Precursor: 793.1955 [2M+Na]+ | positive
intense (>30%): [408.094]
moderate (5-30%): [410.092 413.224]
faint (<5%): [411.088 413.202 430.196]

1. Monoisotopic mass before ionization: 385.1031
2. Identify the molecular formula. C18H19N5OS2
3. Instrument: Bruker timsTOF Pro 2
4. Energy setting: 40 eV
5. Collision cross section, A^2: 276.0
